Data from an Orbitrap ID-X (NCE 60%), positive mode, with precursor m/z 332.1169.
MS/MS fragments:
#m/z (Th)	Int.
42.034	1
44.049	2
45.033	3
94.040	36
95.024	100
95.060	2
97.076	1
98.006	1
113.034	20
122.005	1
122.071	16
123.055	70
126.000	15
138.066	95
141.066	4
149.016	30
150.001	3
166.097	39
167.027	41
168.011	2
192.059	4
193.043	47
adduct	[M+H]+
precursor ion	C15H18N5O2S+
formula	C15H17N5O2S
rdbe	10
smiles	CCn1nccc1C(=O)NCCn1c(C)nc2sccc2c1=O
